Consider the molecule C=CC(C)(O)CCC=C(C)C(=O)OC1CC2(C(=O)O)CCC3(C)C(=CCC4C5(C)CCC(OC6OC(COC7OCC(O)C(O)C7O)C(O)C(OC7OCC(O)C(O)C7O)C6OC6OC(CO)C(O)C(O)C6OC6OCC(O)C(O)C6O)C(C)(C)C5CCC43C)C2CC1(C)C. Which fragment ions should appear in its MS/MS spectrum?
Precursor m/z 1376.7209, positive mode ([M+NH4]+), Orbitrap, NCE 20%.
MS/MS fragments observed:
97.0283,36 C5H5O2+
115.0389,34 C5H7O3+
167.1072,16 C10H15O2+
191.1798,18
211.0604,24
229.0708,30 C10H13O6+
259.0810,22 C11H15O7+
265.0917,63 C10H17O8+
295.1028,100 C11H19O9+
437.3422,48
